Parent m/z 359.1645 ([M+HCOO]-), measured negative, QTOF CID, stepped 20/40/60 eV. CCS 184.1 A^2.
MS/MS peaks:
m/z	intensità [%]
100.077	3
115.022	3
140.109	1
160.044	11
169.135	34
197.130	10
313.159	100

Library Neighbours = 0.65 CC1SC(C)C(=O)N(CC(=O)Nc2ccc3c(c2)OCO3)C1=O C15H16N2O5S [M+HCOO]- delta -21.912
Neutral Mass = 314.1664
Candidate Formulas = C15H26N2O3S (-0.4 ppm), C13H20F2N6O (-1.2 ppm), C17H27ClO3 (+4.5 ppm), C16H27O4P (+5.1 ppm); 34 CHNOPSFCl formulas within 10 ppm
Formula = C15H26N2O3S
Precursor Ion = C16H27N2O5S-
Fragments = 313.159 C15H25N2O3S-; 197.130 C10H17N2O2-; 169.135 C9H17N2O-; 160.044 C6H10NO2S-; 100.077 C5H10NO-
Smiles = C1CC(C(=O)NCCC)CN(C(=O)C2(O)CCSCC2)C1
Name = 1-(4-hydroxythiane-4-carbonyl)-N-propylpiperidine-3-carboxamide
